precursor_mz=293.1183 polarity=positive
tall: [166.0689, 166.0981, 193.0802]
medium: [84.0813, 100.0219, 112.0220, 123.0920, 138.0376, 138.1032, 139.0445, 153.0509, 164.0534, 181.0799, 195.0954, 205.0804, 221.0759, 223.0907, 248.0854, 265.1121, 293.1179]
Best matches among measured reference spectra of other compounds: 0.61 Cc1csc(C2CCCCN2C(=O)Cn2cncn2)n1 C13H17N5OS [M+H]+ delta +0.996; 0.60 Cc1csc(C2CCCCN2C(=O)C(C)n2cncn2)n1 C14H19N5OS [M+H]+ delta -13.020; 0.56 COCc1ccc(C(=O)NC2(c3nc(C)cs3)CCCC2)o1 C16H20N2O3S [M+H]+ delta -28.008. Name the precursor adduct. [M+H]+. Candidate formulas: C8H19ClF2N4O3 (-1.2 ppm), C12H16N6OS (+1.3 ppm), C14H14F2N4O (-8.7 ppm); 35 CHNOPSFCl formulas within 10 ppm. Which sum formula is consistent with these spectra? C12H16N6OS. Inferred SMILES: C1CCC(c2nc(C)cs2)N(C(=O)Cn2cnnn2)C1. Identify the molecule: 1-[2-(4-methyl-1,3-thiazol-2-yl)piperidin-1-yl]-2-(1H-1,2,3,4-tetrazol-1-yl)ethan-1-one. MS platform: Bruker timsTOF Pro 2. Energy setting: 20 eV. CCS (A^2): 161.3.
